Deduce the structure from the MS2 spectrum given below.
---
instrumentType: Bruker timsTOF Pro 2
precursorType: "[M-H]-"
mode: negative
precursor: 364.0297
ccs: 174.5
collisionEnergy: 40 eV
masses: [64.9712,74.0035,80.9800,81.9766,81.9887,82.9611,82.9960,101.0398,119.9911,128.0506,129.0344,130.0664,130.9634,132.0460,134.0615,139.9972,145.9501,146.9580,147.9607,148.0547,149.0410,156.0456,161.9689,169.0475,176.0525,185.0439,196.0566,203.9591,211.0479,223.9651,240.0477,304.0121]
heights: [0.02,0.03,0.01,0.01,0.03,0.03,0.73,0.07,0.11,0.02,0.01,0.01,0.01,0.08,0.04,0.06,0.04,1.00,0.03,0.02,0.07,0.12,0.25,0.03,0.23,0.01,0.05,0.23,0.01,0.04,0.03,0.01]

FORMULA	C14H14F3NO3S2
SMILES	Cc1ccc(CNS(=O)(=O)c2ccsc2)c(OCC(F)(F)F)c1
